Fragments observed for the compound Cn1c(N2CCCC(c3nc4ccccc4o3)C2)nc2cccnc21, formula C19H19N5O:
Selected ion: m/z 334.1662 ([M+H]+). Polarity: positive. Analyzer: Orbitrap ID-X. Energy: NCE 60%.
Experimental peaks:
strong (>30%): 186.091 [C12H12NO+]
medium (5-30%): 215.129 [C12H15N4+] 171.068 [C11H9NO+] 161.082 [C8H9N4+] 158.096 [C11H12N+] 149.082 [C7H9N4+]
weak (<5%): 184.076 [C12H10NO+] 170.060 [C11H8NO+] 168.081 [C12H10N+] 160.076 [C10H10NO+] 158.060 [C10H8NO+] 146.060 [C9H8NO+] 143.073 [C10H9N+] 132.044 [C8H6NO+] 120.044 [C7H6NO+]
